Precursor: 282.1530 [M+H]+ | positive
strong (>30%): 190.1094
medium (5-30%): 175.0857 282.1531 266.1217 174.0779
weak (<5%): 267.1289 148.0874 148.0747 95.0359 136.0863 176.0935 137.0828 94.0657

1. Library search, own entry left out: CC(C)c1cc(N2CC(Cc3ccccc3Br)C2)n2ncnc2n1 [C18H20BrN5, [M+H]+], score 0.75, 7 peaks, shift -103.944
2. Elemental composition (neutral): C13H17F2N5
3. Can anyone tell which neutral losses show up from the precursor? CH3 (a methyl radical) to 267.1289
4. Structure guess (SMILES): CC(C)c1cc(N2CC(CC(F)F)C2)n2ncnc2n1
5. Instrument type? Bruker timsTOF Pro 2
6. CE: 40 eV
7. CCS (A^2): 166.3
